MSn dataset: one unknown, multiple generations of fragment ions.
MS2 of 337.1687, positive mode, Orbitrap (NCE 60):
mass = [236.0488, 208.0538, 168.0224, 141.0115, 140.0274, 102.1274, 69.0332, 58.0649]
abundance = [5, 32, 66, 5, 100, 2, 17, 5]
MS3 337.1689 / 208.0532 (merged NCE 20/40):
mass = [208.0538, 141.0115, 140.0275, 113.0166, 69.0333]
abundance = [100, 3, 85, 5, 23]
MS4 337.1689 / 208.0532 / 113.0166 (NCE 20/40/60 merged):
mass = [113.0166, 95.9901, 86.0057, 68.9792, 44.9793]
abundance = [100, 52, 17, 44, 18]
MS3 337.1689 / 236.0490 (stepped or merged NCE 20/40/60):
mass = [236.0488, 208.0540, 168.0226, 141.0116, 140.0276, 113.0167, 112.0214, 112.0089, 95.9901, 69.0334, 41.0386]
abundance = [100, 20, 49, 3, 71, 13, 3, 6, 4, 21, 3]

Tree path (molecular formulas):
C16H25N4O2S+, minus C7H15NO gives C9H10N3OS+, minus C5H5NO gives C4H5N2S+
C16H25N4O2S+, minus C6H15N gives C10H10N3O2S+
- Which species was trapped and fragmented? [M+H]+
- What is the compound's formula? C16H24N4O2S
- Molecular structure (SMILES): CC(C)N(C(=O)CSc1ccc(NC(=O)C2CC2)nn1)C(C)C
